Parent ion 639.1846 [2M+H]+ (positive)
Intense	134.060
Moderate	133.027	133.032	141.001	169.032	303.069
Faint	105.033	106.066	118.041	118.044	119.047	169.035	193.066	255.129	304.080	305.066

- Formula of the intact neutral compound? C16H17NO4S
- Precursor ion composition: C32H35N2O8S2+
- Do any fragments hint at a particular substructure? 105.033 = benzoyl
- Which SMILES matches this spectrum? CCOc1ccc(S(=O)(=O)Cc2cccc(C(N)=O)c2)cc1
- MS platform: Bruker timsTOF Pro 2
- CE: 60 eV
- Collision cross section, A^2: 257.2
